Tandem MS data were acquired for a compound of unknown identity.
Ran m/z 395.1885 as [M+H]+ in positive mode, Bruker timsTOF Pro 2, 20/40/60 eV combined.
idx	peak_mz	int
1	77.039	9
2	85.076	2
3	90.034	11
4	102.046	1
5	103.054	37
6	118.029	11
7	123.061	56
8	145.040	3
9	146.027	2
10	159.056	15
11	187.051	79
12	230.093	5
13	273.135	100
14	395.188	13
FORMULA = C22H23FN4O2
SMILES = Cc1nnc(-c2cccc(C(=O)N3CCN(C(C)c4cccc(F)c4)CC3)c2)o1
